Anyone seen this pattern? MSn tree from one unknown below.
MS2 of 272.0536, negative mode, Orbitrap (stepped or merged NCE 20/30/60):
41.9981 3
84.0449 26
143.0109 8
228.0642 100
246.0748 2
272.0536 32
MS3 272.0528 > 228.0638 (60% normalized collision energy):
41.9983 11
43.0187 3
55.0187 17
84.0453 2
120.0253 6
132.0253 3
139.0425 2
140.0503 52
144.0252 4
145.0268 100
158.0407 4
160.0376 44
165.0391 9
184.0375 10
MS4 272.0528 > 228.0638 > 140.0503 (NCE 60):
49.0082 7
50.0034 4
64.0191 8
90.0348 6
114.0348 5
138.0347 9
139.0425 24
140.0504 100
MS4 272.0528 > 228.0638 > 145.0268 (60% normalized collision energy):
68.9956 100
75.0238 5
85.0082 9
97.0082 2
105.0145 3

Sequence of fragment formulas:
C12H9F3NO3- -(CO2)-> C11H9F3NO- -(CH3F3O)-> C10H6N-
C12H9F3NO3- -(CO2)-> C11H9F3NO- -(C4H5NO)-> C7H4F3-
1. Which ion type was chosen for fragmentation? [M-H]-
2. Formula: C12H10F3NO3
3. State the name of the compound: 3-(2-oxopyrrolidin-1-yl)-5-(trifluoromethyl)benzoic acid
4. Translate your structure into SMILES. O=C1CCCN1c1cc(C(=O)O)cc(C(F)(F)F)c1
